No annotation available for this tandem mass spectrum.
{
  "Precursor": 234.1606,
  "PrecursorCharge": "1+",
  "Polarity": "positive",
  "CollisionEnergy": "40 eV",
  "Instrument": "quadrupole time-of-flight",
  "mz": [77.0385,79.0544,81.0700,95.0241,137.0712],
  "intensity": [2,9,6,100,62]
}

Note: [M+H-CH3OH]+ assumed; M = 234.1606 + 31.0189 = 265.1795 Da.
A 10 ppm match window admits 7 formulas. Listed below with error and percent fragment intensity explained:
C14H23N3O2 +1.9 ppm, 100%
C12H28NO3P -4.3 ppm, 94%
C13H28ClNO2 -5.0 ppm, 90%
Top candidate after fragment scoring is C14H23N3O2 at +1.9 ppm with RDBE 5.
So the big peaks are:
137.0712 C7H9N2O+, loss of C6H11N
95.0241 C4H3N2O+, loss of C9H17N
81.0700 C6H9+, loss of C7H11N3O
79.0544 C6H7+, loss of C7H13N3O
Candidate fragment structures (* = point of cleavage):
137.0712 *C(=O)c1ccn(C(C)C)n1
95.0241 *C(=O)c1ccn(*)n1
81.0700 *CCC1(*)CCC1
79.0544 *CCC1(*)CCC1
Assigned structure c1(C(=O)NCCC2(OC)CCC2)ccn(C(C)C)n1; molecular formula C14H23N3O2.
